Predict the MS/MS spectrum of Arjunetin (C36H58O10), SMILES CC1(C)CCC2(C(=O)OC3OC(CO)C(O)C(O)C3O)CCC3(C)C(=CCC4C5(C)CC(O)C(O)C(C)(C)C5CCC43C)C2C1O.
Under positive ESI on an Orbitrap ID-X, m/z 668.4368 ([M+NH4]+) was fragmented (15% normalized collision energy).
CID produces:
m/z;rel. int.;annotation
203.1797;526;C15H23+
205.1589;999;C14H21O+
223.1694;410;C14H23O2+
407.3317;699;C29H43O+
409.3481;410;C29H45O+
427.3578;458;C29H47O2+
453.3371;634;C30H45O3+
471.3468;476;C30H47O4+
